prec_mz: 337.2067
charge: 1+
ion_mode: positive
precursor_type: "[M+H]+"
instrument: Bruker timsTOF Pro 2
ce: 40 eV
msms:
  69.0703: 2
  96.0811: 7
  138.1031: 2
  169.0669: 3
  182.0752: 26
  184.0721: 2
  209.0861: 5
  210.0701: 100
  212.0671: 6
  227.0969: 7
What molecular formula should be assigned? C17H28N4OS. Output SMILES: O=C(CSc1nnc2n1CCCCC2)NC1CCCCCCC1.
